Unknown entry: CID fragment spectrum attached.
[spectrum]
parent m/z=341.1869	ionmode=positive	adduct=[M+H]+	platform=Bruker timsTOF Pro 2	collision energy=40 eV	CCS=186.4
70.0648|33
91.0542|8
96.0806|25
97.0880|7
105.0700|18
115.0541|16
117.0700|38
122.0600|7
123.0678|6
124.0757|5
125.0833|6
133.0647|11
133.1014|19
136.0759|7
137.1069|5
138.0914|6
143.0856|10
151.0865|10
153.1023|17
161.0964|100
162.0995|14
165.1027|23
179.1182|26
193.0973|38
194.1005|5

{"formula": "C20H24N2O3", "smiles": "Cc1cc(C2CCCN2C(=O)C(C)Oc2ccc3c(c2)CCC3)no1"}
